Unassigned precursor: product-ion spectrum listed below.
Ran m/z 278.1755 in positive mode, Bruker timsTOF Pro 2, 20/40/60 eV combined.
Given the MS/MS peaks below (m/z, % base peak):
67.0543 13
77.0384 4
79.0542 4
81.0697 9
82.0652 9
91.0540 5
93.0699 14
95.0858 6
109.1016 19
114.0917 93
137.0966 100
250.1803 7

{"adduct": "[M+H-NH3]+", "neutral_mass": "294.1943", "precursor_ion": "C16H24NO3+", "fragments": "137.0966 C9H13O+; 114.0917 C6H12NO+; 109.1016 C8H13+", "formula": "C16H26N2O3", "rdbe": "5", "groups": "amide; methoxy; pyrrolidine", "smiles": "COCC1(C(N)=O)CCCN1C(=O)C=C1CCC(C)CC1"}
